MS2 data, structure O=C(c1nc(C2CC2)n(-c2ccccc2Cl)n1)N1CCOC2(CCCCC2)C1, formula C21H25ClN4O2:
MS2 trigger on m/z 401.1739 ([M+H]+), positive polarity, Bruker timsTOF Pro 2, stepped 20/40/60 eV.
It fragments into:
{"msms": [[95.086,5,"C7H11+"],[99.000,4],[111.000,5,"C6H4Cl+"],[138.129,2,"C9H16N+"],[139.007,3],[151.007,21],[179.001,3],[245.060,10],[246.044,72,"C12H9ClN3O+"],[264.054,25],[289.086,27,"C14H14ClN4O+"],[290.084,5],[307.096,58,"C14H16ClN4O2+"],[401.176,100,"C21H26ClN4O2+"]]}
Ion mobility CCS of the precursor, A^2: 195.7
